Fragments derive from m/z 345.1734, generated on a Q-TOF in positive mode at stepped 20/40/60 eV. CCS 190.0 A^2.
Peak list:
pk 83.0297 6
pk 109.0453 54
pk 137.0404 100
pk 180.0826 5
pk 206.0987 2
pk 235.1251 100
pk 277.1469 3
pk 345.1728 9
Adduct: [M+H]+
Precursor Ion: C18H22FN4O2+
Formula: C18H21FN4O2
Groups: amide, tertiary amine, benzene ring, piperazine, aryl fluoride
Smiles: Cc1ccc(F)cc1C(=O)N1CCN(Cc2noc(C3CC3)n2)CC1
